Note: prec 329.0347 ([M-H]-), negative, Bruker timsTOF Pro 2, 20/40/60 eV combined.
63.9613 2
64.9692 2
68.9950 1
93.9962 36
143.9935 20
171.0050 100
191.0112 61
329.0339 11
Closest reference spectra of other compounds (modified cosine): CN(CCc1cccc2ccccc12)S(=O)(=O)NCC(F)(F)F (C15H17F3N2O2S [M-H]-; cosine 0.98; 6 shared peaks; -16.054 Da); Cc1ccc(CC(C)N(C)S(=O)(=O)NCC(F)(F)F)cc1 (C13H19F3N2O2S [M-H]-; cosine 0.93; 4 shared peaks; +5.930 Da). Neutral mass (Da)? 330.0417. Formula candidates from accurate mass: C11H14ClF3N2O2S (+1.0 ppm), C11H8F2N4O6 (+2.4 ppm), C11H11FN4O5S (-4.4 ppm), C12H7FN8OS (-8.4 ppm), C9H7F5N4O4 (+9.8 ppm); 105 CHNOPSFCl formulas within 10 ppm. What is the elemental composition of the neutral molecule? C11H14ClF3N2O2S. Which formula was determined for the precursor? C11H13ClF3N2O2S-. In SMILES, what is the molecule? CN(CCc1ccc(Cl)cc1)S(=O)(=O)NCC(F)(F)F.
